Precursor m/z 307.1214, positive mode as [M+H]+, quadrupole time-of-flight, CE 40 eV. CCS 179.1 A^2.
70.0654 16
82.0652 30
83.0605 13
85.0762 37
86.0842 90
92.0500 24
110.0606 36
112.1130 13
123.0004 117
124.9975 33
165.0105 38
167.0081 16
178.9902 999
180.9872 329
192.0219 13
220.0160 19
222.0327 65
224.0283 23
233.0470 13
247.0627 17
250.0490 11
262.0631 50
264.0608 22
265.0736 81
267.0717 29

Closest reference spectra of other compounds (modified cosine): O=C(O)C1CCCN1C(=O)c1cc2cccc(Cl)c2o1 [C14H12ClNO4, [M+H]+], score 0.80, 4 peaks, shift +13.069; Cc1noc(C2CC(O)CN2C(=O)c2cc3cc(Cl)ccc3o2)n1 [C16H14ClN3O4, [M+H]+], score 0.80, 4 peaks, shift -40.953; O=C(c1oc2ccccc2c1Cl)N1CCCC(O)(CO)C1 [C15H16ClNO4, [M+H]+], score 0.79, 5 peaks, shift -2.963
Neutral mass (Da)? 306.1135
Assigned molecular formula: C16H19ClN2O2
SMILES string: c1c(C(=O)N2CC(C)C(N(C)C)C2)oc2ccc(Cl)cc12
